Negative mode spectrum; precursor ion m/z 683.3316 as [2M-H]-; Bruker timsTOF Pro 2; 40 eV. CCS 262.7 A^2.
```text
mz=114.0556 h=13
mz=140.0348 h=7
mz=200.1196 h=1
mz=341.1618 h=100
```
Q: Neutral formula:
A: C18H22N4O3
Q: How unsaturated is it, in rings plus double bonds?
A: 10
Q: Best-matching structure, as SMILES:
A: CCc1c(NC(=O)NC2CC(C(=O)O)C2)cnn1-c1ccccc1C
